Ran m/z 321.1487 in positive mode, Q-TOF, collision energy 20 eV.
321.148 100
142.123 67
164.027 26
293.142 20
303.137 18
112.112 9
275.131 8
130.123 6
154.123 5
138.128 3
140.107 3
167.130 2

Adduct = [M+H]+
Formula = C16H21ClN4O
Smiles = CCC1(CO)CCCN1Cc1cn(-c2ccc(Cl)cc2)nn1
